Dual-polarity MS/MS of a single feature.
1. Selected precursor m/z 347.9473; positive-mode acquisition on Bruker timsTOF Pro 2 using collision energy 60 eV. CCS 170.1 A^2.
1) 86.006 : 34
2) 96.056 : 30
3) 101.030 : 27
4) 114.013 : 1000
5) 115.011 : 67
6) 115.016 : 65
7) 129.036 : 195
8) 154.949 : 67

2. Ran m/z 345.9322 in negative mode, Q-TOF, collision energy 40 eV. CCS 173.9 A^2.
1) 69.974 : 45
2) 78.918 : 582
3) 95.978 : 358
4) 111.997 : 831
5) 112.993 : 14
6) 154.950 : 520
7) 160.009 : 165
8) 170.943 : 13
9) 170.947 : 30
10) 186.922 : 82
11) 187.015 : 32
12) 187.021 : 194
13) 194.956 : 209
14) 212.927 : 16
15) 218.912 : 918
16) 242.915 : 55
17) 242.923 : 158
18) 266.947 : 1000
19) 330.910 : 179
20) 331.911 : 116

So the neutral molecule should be 346.9400 from 347.9473 as [M+H]+, 346.9395 from 345.9322 as [M-H]-.
formula	C10H10BrN3O2S2
fragments	from the [M+H]+ precursor, 154.949 C6H4Br+; 114.013 C3H4N3S+
smiles	CSc1c[nH]nc1NS(=O)(=O)c1ccc(Br)cc1
